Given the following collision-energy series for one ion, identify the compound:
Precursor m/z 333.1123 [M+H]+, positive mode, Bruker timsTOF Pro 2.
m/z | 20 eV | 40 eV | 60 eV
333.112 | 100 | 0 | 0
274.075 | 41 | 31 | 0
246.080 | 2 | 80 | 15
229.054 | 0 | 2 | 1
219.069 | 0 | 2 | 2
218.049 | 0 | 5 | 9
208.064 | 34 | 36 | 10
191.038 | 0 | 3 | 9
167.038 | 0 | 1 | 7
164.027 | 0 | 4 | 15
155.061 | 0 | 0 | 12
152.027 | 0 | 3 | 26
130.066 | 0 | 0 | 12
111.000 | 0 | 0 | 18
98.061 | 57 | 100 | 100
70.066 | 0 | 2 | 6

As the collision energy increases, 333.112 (C16H18ClN4O2+) gives way to 98.061 (C5H8NO+) as the dominant ion.
Question: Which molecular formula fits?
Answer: C16H17ClN4O2
Question: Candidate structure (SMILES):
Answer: Cc1cc(NC(=O)C2CCC(=O)N2C)nn1-c1cccc(Cl)c1
